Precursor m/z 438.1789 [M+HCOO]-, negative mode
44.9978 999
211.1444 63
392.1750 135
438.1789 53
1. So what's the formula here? C20H28ClN3O3
2. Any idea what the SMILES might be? CC(=O)N1CCN(C(=O)NCCc2ccc(Cl)cc2)CCC12CCOCC2
3. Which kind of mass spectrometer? Orbitrap ID-X
4. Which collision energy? 15% (normalized)
